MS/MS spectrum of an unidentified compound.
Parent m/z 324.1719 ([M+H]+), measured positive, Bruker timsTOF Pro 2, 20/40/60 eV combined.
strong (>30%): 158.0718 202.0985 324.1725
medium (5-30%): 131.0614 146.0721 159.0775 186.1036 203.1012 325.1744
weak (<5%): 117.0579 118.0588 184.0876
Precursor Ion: C19H22N3O2+
Fragments: 202.0985 C11H12N3O+, 186.1036 C11H12N3+, 158.0718 C9H8N3+
Formula: C19H21N3O2
Groups: alcohol; benzene ring; pyridine; pyrazole
Smiles: Cc1cc(C)cc(OCC(O)Cn2nccc2-c2cccnc2)c1
